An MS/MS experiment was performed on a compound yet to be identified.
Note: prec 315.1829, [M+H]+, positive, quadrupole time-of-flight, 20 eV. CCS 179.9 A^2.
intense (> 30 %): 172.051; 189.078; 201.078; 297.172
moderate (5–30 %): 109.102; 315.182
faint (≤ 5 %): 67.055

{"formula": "C17H22N4O2", "groups": "amide, alcohol, benzene ring", "name": "N-[(2-hydroxy-1-methylcyclohexyl)methyl]-2-phenyl-2H-1,2,3-triazole-4-carboxamide", "smiles": "CC1(CNC(=O)c2cnn(-c3ccccc3)n2)CCCCC1O"}
